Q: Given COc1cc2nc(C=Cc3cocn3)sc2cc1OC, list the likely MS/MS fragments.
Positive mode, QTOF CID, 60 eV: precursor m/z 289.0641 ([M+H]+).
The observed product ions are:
199.033 = 100% C11H7N2S+, 245.037 = 57% C12H9N2O2S+, 190.033 = 54% C10H8NOS+, 218.027 = 50% C11H8NO2S+, 189.025 = 43% C10H7NOS+, 188.041 = 41%, 217.043 = 36% C11H9N2OS+, 187.033 = 34%, 172.022 = 33% C10H6NS+, 243.023 = 27% C12H7N2O2S+, 200.030 = 27%, 173.028 = 24%, 217.020 = 22%, 125.006 = 21%, 215.027 = 21% C11H7N2OS+, 160.022 = 19% C9H6NS+, 97.011 = 18%, 246.033 = 18%, 161.029 = 18% C9H7NS+, 216.035 = 16% C11H8N2OS+
Collision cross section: 164.1
